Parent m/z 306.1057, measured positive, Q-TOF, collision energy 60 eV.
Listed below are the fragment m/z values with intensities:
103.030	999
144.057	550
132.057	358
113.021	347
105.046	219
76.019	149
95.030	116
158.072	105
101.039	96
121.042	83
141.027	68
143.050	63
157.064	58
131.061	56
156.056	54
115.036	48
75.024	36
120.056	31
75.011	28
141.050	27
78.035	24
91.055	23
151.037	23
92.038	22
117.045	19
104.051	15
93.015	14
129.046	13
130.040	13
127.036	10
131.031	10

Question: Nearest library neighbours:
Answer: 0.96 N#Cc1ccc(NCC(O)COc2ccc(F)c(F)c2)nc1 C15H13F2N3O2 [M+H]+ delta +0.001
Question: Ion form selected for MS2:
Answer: [M+H]+
Question: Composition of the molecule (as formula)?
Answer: C15H13F2N3O2
Question: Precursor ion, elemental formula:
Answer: C15H14F2N3O2+
Question: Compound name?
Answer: 2-{[3-(3,4-difluorophenoxy)-2-hydroxypropyl]amino}pyridine-4-carbonitrile
Question: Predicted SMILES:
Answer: N#Cc1ccnc(NCC(O)COc2ccc(F)c(F)c2)c1
